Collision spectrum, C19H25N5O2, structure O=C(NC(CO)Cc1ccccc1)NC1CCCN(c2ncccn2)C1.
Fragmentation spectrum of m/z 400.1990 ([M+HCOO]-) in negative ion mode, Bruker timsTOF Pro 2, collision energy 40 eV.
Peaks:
| m/z (Th) | height | Ion |
| ---: | ---: | ---: |
| 91.0568 | 6 | C7H7- |
| 94.0404 | 5 | C4H4N3- |
| 131.0502 | 5 | C9H7O- |
| 132.0812 | 6 | C9H10N- |
| 133.0665 | 16 | C9H9O- |
| 202.1089 | 10 |  |
| 203.0912 | 4 |  |
| 204.0981 | 8 |  |
| 220.1204 | 100 | C10H14N5O- |
| 221.1188 | 4 |  |
CCS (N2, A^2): 203.7
